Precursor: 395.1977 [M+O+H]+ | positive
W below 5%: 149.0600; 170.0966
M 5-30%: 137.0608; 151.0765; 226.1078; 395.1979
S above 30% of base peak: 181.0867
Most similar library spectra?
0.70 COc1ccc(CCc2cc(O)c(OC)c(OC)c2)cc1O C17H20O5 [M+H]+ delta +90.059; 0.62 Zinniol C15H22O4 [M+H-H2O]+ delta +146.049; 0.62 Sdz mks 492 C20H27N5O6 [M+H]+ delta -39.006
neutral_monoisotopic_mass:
378.1943
Candidate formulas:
C15H28ClFN6O2 (+2.3 ppm), C17H28F2N2O5 (-3.0 ppm), C23H26N2O3 (+3.1 ppm), C15H31ClN6OS (-3.6 ppm), C17H27N6O2P (+5.8 ppm); 59 CHNOPSFCl formulas within 10 ppm
Formula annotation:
C23H26N2O3
Inferred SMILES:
COCOc1ccc(OC)cc1CN1CC=C(c2c[nH]c3ccccc23)CC1
Instrument:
Bruker timsTOF Pro 2
Collision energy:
20 eV
CCS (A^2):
197.3
